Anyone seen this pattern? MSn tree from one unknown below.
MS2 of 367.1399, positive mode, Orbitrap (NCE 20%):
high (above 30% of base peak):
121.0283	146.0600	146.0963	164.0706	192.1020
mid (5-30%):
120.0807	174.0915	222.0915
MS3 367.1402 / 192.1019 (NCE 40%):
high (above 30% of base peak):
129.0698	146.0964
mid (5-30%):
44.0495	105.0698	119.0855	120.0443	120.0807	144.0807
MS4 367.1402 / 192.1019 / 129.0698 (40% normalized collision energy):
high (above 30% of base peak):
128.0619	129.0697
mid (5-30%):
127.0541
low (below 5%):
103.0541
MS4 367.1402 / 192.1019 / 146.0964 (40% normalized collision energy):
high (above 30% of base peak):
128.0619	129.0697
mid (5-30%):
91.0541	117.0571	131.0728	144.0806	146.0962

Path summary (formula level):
C19H19N4O4+, minus C8H5N3O2 gives C11H14NO2+, minus CH2O2 gives C10H12N+
So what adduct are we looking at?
[M+H]+
Molecular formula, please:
C19H18N4O4
What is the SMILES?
CC(C(=O)NC(Cc1ccccc1)C(=O)O)n1nnc2ccccc2c1=O
